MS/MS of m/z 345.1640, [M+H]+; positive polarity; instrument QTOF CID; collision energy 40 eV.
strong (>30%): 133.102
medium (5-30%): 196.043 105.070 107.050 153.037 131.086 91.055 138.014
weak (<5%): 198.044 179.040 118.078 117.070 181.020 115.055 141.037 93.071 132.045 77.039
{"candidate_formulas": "C16H22F6O (-2.2 ppm), C17H29O3PS (-2.3 ppm), C13H23F3N2O5 (+2.4 ppm), C19H24N2O2S (+2.5 ppm); 63 CHNOPSFCl formulas within 10 ppm", "formula": "C19H24N2O2S", "groups": "urea; benzene ring", "smiles": "Cc1cccc(C(C)NC(=O)NCc2ccc(S(C)=O)cc2)c1C"}
